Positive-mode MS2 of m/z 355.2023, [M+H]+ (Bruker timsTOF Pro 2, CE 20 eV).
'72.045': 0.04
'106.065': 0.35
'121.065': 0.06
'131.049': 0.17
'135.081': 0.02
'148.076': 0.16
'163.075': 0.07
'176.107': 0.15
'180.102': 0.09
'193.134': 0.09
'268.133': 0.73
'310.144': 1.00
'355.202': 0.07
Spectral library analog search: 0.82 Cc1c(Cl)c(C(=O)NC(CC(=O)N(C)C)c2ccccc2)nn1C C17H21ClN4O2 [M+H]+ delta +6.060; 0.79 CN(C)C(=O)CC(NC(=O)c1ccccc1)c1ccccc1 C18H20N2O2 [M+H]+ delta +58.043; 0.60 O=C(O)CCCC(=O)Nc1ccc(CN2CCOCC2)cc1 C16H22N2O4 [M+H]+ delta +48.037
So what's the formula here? C21H26N2O3
Main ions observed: 310.144 C19H20NO3+; 268.133 C17H18NO2+; 148.076 C9H10NO+; 131.049 C9H7O+; 106.065 C7H8N+
Which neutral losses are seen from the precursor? C2H7N (dimethylamine or ethylamine) to 310.144
Resolved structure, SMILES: COc1ccccc1CCC(=O)NC(CC(=O)N(C)C)c1ccccc1
Title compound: 3-[3-(2-methoxyphenyl)propanamido]-N,N-dimethyl-3-phenylpropanamide
